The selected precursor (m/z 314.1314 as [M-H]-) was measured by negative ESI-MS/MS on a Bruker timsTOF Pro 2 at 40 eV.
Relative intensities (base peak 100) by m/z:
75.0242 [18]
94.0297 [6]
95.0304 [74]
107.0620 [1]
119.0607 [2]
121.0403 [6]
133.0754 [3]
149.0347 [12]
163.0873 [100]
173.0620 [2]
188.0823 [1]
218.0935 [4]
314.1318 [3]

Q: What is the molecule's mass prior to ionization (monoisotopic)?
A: 315.1383
Q: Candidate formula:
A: C17H18FN3O2
Q: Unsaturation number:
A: 10
Q: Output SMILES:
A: O=C(NCc1ccnc(N2CCOCC2)c1)c1cccc(F)c1
